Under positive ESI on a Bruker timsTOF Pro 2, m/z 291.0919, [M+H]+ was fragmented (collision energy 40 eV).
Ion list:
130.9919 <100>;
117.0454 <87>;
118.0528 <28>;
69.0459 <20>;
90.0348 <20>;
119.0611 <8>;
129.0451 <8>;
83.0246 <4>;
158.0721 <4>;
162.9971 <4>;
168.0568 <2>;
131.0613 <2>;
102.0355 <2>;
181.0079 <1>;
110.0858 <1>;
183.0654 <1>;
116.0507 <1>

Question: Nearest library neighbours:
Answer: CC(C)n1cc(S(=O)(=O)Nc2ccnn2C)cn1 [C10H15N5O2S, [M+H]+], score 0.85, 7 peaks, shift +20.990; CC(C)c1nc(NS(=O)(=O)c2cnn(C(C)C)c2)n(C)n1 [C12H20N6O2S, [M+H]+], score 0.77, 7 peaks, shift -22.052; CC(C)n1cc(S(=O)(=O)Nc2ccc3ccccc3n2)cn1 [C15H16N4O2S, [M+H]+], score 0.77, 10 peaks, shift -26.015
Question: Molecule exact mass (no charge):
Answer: 290.0837
Question: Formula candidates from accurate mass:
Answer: C11H21Cl2FO3 (-1.9 ppm), C13H14N4O2S (+3.0 ppm), C17H16ClFO (-9.5 ppm); 47 CHNOPSFCl formulas within 10 ppm
Question: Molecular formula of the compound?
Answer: C13H14N4O2S
Question: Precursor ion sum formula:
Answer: C13H15N4O2S+
Question: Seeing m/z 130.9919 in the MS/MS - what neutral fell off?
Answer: C10H12N2
Question: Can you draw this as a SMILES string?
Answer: CC(C)n1cc(S(=O)(=O)Nc2ccccc2C#N)cn1
